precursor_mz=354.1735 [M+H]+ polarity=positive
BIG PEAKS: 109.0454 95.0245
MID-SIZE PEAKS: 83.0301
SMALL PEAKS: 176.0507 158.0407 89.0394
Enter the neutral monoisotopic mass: 353.1652. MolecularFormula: C19H20FN5O. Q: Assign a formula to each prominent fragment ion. 109.0454 C7H6F+; 95.0245 C4H3N2O+. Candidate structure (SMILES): O=C(Nc1ccnn1Cc1ccc(F)cc1)c1ccn(C2CCCC2)n1. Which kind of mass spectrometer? Bruker timsTOF Pro 2. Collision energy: 60 eV. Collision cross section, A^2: 190.2.
